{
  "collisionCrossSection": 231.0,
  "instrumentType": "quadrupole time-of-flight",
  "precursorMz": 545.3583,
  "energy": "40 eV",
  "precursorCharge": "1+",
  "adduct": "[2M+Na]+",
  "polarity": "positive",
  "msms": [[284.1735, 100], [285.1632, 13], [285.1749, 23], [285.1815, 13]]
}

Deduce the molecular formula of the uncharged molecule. C15H23N3O
Main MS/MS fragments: 284.1735 C15H23N3NaO+
